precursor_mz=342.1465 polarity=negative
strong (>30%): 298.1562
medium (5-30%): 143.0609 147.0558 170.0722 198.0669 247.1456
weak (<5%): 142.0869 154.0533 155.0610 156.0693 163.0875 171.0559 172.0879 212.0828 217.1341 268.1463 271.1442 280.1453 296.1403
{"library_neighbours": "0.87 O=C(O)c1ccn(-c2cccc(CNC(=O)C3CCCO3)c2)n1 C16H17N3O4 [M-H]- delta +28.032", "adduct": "[M-H]-", "formula": "C18H21N3O4", "fragments": "298.1562 C17H20N3O2-; 268.1463 C16H18N3O-; 198.0669 C11H8N3O-; 170.0722 C10H8N3-; 143.0609 C9H7N2-", "smiles": "O=C(CC1CCCCO1)NCc1cccc(-n2ccc(C(=O)O)n2)c1", "instrument": "Bruker timsTOF Pro 2", "collision_energy": "40 eV", "ccs": "183.8"}
